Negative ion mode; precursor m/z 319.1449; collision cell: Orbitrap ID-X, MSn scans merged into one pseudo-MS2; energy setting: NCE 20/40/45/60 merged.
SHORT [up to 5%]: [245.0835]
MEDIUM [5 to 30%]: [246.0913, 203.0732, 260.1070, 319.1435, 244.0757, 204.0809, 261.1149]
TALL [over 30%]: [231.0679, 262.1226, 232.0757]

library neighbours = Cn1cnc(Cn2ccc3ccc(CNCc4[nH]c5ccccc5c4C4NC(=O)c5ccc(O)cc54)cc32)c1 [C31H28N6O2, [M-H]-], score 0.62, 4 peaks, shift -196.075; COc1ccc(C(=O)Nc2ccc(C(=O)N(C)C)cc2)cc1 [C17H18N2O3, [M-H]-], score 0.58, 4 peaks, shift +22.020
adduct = [M-H]-
formula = C20H20N2O2
fragments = 262.1226 C18H16NO-; 260.1070 C18H14NO-; 246.0913 C17H12NO-; 244.0757 C17H10NO-; 232.0757 C16H10NO-; 231.0679 C16H9NO-; 204.0809 C15H10N-; 203.0732 C15H9N-
smiles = COc1cccc(-c2[nH]c3ccccc3c2C2CCC(=O)N2C)c1
